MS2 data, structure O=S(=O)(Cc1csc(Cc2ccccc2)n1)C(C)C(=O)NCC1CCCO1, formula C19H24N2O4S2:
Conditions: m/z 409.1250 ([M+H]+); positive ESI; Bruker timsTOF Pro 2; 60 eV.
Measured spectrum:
'91.0553': 100 | '188.0538': 31 | '70.9964': 9 | '216.0850': 6 | '138.0382': 5
'111.0143': 4 | '116.0503': 4 | '118.0661': 3
